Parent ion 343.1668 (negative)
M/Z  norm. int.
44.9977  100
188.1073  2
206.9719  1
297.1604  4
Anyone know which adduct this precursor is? [M+HCOO]-
MONOISOTOPIC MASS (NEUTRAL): 298.1681
Formulas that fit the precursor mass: C10H24ClFN6O (+0.6 ppm), C18H22N2O2 (+1.6 ppm), C8H20F2N8O2 (+2.9 ppm), C17H27ClO2 (-4.6 ppm); 14 CHNOPSFCl formulas within 5 ppm
Formula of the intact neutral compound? C18H22N2O2
Neutral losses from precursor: CH2O2 (formic acid from the adduct) to 297.1604
Structural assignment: Cc1noc(C)c1CNC(=O)CC1CCCc2ccccc21
Which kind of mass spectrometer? Orbitrap ID-X
Which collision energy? NCE 20%
